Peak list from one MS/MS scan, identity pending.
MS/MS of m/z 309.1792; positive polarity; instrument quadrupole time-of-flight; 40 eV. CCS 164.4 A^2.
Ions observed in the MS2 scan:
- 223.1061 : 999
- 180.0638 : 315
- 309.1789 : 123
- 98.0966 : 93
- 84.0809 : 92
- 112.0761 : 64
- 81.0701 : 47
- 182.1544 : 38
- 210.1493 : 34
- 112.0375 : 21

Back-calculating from [M+H]+, 309.1792 - 1.0073 yields a neutral mass of 308.1719 Da.
22 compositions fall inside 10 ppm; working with C14H23F3N2O2 (+2.5 ppm; RDBE 3).
Interpreting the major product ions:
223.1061 C9H14F3N2O+, loss of C5H10O
180.0638 C7H9F3NO+, loss of C7H15NO
112.0761 C6H10NO+, loss of C8H14F3NO
98.0966 C6H12N+, loss of C8H12F3NO2
84.0809 C5H10N+, loss of C9H14F3NO2; tetrahydropyridinium (piperidine type)
Structural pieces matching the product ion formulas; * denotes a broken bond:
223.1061 *CN1CCCC(C(=O)NCC(F)(F)F)C1
98.0966 *CN1CCCC(*)C1
84.0809 *C1CCCN(*)C1
Hence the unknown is O=C(NCC(F)(F)F)C1CCCN(CCC2CCCO2)C1, corresponding to C14H23F3N2O2.
Isomers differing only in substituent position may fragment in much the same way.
